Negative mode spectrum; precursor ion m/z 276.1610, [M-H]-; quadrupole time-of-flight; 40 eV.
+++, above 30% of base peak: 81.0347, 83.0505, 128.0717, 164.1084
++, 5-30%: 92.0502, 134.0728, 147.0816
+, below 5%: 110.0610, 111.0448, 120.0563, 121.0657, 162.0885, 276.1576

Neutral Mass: 277.1678
Precursor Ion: C16H22NO3-
Fragments: 164.1084 C10H14NO-, 134.0728 C9H10O-, 128.0717 C6H10NO2-, 83.0505 C5H7O-, 81.0347 C5H5O-
Formula: C16H23NO3
Rdbe: 6
Groups: amide, phenol, alcohol, benzene ring
Smiles: Cc1cc(CCNC(=O)C2(O)CCCC2)cc(C)c1O
